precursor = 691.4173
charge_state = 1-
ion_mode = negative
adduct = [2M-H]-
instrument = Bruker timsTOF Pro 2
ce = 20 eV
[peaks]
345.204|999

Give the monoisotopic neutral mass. 346.2117. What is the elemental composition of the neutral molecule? C17H26N6O2.
